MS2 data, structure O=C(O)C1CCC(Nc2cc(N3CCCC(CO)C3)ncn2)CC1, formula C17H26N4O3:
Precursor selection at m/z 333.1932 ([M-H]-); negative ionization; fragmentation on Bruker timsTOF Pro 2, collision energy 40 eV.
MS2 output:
#1 m/z 333.1920 intensité 100
#2 m/z 285.1721 intensité 46
#3 m/z 203.1299 intensité 44
#4 m/z 259.1898 intensité 23
#5 m/z 203.1351 intensité 23
#6 m/z 191.1283 intensité 16
#7 m/z 207.1281 intensité 11
#8 m/z 177.1145 intensité 10
CCS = 178.4
